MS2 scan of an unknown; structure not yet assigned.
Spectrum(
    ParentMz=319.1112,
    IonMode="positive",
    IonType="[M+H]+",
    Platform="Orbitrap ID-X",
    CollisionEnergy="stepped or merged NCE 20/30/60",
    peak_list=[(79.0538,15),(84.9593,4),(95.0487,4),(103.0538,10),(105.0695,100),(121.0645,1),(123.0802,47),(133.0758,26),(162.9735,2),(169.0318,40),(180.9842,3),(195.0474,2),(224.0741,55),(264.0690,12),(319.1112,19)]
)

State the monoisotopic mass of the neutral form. 318.1038. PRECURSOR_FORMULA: C16H19N2O3S+. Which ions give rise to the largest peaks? 224.0741 C11H14NO2S+; 169.0318 C8H9O2S+; 105.0695 C8H9+. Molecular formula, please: C16H18N2O3S. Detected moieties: sulfonamide, benzene ring, pyridine. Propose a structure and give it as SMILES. Cc1ccc(C)c(S(=O)(=O)N2CC(Oc3ccncc3)C2)c1.
